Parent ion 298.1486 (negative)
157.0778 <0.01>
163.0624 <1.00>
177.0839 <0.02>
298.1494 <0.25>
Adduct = [M-H]-
Neutral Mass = 299.1558
Formula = C13H19F2N5O
Fragments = 163.0624 C7H7N4O-
Groups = urea; piperidine
Smiles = CC1CN(C(=O)NCc2nc(C3CC3)n[nH]2)CCC1(F)F
Instrument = Bruker timsTOF Pro 2
Collision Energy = 20/40/60 eV combined
Ccs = 173.2
